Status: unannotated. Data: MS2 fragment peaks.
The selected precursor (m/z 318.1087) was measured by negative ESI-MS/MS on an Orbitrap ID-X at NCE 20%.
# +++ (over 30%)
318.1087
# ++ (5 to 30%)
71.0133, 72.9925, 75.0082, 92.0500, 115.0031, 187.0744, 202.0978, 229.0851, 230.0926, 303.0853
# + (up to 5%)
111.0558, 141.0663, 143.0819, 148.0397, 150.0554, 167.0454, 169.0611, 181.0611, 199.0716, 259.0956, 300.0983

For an [M-H]- ion, the uncharged species has mass 318.1087 + 1.0073 = 319.1160 Da.
The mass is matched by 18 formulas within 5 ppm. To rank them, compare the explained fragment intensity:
C15H17N3O5 -2.6 ppm, 100%
C9H18N7O4P +0.6 ppm, 94%
C10H18ClN7O3 0.0 ppm, 87%
C10H17F4N3O4 +1.4 ppm, 77%
Preferred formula C15H17N3O5 -- -2.6 ppm, RDBE 9, strongest fragment support.
How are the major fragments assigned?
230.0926 C12H12N3O2-, loss of C3H4O3
202.0978 C11H12N3O-, loss of C4H4O4
187.0744 C10H9N3O-, loss of C5H7O4
75.0082 C2H3O3-, loss of C13H13N3O2
72.9925 C2HO3-, loss of C13H15N3O2
Cleavage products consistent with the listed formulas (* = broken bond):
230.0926 *C(=O)Nc1c(C)n(C)n(-c2ccccc2)c1=O
202.0978 *Nc1c(C)n(C)n(-c2ccccc2)c1=O
75.0082 *OCC(=O)O
72.9925 *OCC(=O)O
It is {2-[(1,5-dimethyl-3-oxo-2-phenyl-2,3-dihydro-1H-pyrazol-4-yl)amino]-2-oxoethoxy}acetic acid, C15H17N3O5; SMILES string Cc1c(NC(=O)COCC(=O)O)c(=O)n(-c2ccccc2)n1C.
